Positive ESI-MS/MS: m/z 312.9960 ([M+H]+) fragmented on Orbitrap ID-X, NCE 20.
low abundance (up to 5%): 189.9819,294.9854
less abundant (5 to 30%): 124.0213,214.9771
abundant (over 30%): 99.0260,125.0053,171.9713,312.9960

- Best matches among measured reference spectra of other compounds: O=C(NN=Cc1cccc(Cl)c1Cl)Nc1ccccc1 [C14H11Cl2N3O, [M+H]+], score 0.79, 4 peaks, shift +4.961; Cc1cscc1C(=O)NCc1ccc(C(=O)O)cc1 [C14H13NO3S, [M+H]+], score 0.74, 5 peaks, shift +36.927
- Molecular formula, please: C13H10Cl2N2OS
- Which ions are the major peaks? 214.9771 C8H5Cl2N2O+, 171.9713 C7H4Cl2N+, 125.0053 C6H5OS+, 124.0213 C6H6NS+, 99.0260 C5H7S+
- What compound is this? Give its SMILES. Cc1ccsc1C(=O)NN=Cc1c(Cl)cccc1Cl
